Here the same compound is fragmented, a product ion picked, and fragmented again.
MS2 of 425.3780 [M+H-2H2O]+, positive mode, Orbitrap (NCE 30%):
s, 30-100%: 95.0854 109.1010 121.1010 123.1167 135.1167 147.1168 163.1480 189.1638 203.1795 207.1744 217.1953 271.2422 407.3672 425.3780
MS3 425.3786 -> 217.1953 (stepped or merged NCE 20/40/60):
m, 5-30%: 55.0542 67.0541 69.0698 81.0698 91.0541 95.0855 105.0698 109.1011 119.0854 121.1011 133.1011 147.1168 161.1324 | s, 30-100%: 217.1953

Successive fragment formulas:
C30H49O+ -(C14H24O)-> C16H25+
Q: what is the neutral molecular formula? C30H52O3. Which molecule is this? Protopanaxadiol. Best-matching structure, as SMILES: C12C(O)CC3C4(C)CCC(O)C(C)(C)C4CCC3(C)C1(C)CCC2C(C)(O)CCC=C(C)C.
